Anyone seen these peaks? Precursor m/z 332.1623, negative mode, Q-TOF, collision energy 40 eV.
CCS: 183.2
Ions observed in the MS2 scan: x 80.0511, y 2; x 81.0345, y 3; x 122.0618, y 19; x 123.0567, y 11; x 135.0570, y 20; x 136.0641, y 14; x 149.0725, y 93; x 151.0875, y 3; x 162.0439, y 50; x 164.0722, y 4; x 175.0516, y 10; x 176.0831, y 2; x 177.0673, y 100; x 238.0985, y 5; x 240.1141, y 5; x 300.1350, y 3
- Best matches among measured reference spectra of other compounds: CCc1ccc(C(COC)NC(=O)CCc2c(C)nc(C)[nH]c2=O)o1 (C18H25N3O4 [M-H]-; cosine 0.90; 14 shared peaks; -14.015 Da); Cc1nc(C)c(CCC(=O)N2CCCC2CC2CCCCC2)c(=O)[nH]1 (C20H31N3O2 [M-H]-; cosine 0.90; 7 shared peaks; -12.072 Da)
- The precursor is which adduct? [M-H]-
- Molecule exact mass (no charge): 333.1689
- Chemical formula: C17H23N3O4
- Which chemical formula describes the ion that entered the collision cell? C17H22N3O4-
- Fragment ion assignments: 177.0673 C9H9N2O2-, 175.0516 C9H7N2O2-, 162.0439 C8H6N2O2-, 149.0725 C8H9N2O-, 136.0641 C7H8N2O-, 135.0570 C7H7N2O-, 123.0567 C6H7N2O-, 122.0618 C7H8NO-
- Which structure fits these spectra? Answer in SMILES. COCC(NC(=O)CCc1c(C)nc(C)[nH]c1=O)c1ccc(C)o1
